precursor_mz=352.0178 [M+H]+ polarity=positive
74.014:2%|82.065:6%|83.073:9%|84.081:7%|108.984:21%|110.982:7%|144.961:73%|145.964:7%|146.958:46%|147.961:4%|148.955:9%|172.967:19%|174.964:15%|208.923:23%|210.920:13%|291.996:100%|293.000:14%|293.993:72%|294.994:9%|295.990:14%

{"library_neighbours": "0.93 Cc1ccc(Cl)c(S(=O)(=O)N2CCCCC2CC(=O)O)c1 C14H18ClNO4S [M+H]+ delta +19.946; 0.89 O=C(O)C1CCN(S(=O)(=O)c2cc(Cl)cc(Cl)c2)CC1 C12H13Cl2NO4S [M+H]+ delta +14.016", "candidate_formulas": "C13H15Cl2NO4S (+1.8 ppm), C9H15Cl2NO9 (-5.3 ppm), C17H7Cl2N5 (+7.6 ppm); 126 CHNOPSFCl formulas within 10 ppm", "formula": "C13H15Cl2NO4S", "smiles": "COC(=O)C1CCCCN1S(=O)(=O)c1cc(Cl)ccc1Cl", "instrument": "Bruker timsTOF Pro 2", "collision_energy": "stepped 20/40/60 eV", "ccs": "166.5"}
